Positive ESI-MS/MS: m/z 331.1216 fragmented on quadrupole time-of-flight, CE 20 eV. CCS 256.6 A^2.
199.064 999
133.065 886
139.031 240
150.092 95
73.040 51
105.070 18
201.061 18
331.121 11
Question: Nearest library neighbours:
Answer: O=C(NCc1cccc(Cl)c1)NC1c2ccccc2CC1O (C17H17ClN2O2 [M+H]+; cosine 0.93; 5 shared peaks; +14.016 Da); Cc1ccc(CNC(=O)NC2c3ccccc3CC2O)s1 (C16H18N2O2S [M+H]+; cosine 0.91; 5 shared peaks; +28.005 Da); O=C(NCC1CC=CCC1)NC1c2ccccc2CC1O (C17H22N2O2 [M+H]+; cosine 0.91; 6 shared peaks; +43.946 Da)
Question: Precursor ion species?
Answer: [M+H]+
Question: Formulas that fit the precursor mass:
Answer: C18H19ClN2O2 (+2.5 ppm), C15H23Cl2F3 (+4.3 ppm), C10H23ClN4O4S (+4.5 ppm), C13H19ClF4N2O (+6.4 ppm), C23H19Cl (-9.7 ppm); 69 CHNOPSFCl formulas within 10 ppm
Question: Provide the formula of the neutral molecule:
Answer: C18H19ClN2O2
Question: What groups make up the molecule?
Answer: alcohol; urea; benzene ring; aryl chloride
Question: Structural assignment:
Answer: Cc1cc(CNC(=O)NC2c3ccccc3CC2O)ccc1Cl
